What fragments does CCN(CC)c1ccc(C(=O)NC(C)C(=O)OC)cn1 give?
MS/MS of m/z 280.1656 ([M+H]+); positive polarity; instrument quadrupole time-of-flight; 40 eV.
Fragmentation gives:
Ion m/z;relative abundance;ion
121.040;10;C6H5N2O+
121.077;5;C7H9N2+
123.092;4;C7H11N2+
147.056;8;C8H7N2O+
149.072;100;C8H9N2O+
149.109;3;C9H13N2+
150.116;4;C9H14N2+
151.087;3;C8H11N2O+
163.075;3;
164.082;14;C8H10N3O+
175.087;3;C10H11N2O+
176.082;9;C9H10N3O+
177.090;8;
177.103;18;C10H13N2O+
190.098;6;C10H12N3O+
192.114;65;C10H14N3O+
218.130;5;C12H16N3O+
220.145;52;C12H18N3O+
236.103;4;C11H14N3O3+
252.135;5;C12H18N3O3+
